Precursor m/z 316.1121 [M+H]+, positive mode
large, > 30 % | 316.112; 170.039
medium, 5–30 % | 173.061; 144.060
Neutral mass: 315.1041
Which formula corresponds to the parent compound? C16H17N3O2S
Structure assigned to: 2-(5-methyl-1-benzofuran-3-yl)-N-[5-(propan-2-yl)-1,3,4-thiadiazol-2-yl]acetamide
What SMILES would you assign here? Cc1ccc2occ(CC(=O)Nc3nnc(C(C)C)s3)c2c1
Which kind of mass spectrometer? Bruker timsTOF Pro 2
CE: 20 eV
CCS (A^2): 176.9
